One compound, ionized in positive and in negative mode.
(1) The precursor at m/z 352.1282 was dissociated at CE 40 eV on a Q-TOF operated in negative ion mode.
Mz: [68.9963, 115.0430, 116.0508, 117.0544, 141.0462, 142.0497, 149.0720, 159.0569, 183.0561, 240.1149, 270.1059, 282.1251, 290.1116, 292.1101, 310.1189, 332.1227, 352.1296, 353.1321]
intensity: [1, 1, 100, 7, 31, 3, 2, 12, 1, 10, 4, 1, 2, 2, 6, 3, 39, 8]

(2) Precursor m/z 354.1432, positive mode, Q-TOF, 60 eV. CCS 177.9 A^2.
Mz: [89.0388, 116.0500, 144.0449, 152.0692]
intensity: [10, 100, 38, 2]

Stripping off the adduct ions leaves 353.1355 from 352.1282 as [M-H]-, 353.1359 from 354.1432 as [M+H]+.
Q: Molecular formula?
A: C17H18F3N3O2
Q: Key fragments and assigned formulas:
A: from the [M-H]- precursor, 310.1189 C15H15F3N3O-; 159.0569 C9H7N2O-; 141.0462 C9H5N2-; 116.0508 C8H6N-
Q: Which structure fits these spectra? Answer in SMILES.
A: c1cc(C(=O)NC2CCC(C(F)(F)F)N(C(C)=O)C2)cc2cc[nH]c12
